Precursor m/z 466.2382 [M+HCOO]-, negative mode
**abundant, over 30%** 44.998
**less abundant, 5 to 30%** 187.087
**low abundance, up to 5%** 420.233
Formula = C22H35N3O3S
Fragments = 420.233 C22H34N3O3S-; 187.087 C11H11N2O-
Smiles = CC1CCN(C(CNC(=O)c2ccc3c(c2)CCCN3S(C)(=O)=O)C(C)C)CC1
Instrument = Orbitrap ID-X
Collision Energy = NCE 15/20/60 merged
